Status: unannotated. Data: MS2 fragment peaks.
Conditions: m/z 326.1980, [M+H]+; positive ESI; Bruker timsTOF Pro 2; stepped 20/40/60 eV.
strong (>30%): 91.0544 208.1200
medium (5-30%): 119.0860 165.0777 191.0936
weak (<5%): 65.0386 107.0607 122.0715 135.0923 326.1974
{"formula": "C18H23N5O", "smiles": "CCC(c1ccccc1)N1CCN(c2ccc(C(N)=O)nn2)CC1"}
